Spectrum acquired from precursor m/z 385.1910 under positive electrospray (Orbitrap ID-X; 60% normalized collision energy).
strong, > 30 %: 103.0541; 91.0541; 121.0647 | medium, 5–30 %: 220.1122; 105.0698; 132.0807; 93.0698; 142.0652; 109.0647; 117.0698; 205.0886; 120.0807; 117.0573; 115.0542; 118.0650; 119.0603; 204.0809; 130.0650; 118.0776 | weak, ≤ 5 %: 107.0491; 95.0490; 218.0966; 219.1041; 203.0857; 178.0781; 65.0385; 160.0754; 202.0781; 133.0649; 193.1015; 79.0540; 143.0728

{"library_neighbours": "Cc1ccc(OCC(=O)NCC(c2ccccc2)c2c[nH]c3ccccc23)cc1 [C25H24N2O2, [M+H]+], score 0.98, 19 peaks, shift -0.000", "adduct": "[M+H]+", "candidate_formulas": "C25H24N2O2 (-0.1 ppm), C15H22F2N8O2 (+0.9 ppm), C12H26ClF5N6 (+2.5 ppm), C16H33ClN2O4S (-3.2 ppm), C12H29ClN8O2S (+3.8 ppm); 41 CHNOPSFCl formulas within 5 ppm", "formula": "C25H24N2O2", "fragments": "220.1122 C16H14N+, 142.0652 C10H8N+, 132.0807 C9H10N+, 121.0647 C8H9O+, 105.0698 C8H9+, 103.0541 C8H7+, 93.0698 C7H9+, 91.0541 C7H7+", "diagnostic_ions": "91.0541 = benzyl/tropylium", "groups": "amide; benzene ring; indole", "smiles": "Cc1ccccc1OCC(=O)NCC(c1ccccc1)c1c[nH]c2ccccc12"}
